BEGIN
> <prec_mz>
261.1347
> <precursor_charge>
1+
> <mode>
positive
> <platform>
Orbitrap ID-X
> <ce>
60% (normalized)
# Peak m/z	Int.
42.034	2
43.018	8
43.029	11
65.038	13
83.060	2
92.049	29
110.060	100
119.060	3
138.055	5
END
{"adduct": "[M+H]+", "candidate_formulas": "C13H16N4O2 (+0.4 ppm), C13H24OS2 (+2.2 ppm), C10H20ClF3N2 (+2.7 ppm), C8H17ClN8 (+3.7 ppm), C10H17FN4O3 (-4.0 ppm); 6 CHNOPSFCl formulas within 5 ppm", "formula": "C13H16N4O2", "fragments": "110.060 C6H8NO+, 92.049 C6H6N+, 43.029 CH3N2+", "smiles": "Cc1cccc(C(=O)NC(C)(C)c2noc(C)n2)n1", "name": "6-methyl-N-[2-(5-methyl-1,2,4-oxadiazol-3-yl)propan-2-yl]pyridine-2-carboxamide"}
